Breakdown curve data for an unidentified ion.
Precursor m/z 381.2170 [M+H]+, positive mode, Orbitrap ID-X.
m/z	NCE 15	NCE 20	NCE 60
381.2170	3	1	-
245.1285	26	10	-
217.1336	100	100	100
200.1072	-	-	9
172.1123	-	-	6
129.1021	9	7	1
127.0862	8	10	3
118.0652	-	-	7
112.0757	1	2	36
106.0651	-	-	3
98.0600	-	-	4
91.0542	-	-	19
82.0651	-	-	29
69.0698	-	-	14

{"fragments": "245.1285 C14H17N2O2+, 217.1336 C13H17N2O+, 112.0757 C6H10NO+, 91.0542 C7H7+, 82.0651 C5H8N+, 69.0698 C5H9+", "formula": "C23H28N2O3", "smiles": "C1CC(C(N)=O)CCN1C(=O)C(Oc1cccc(C(C)C)c1)c1ccccc1"}
